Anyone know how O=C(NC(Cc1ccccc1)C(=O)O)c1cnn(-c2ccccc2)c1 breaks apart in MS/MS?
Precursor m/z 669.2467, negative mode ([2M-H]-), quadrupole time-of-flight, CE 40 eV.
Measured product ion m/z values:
strong (>30%): 334.1206 [C19H16N3O3-]
medium (5-30%): 143.0613 [C9H7N2-] 186.0672 [C10H8N3O-] 290.1295 [C18H16N3O-]
weak (<5%): 147.0447 [C9H7O2-] 263.1183
CCS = 250.5
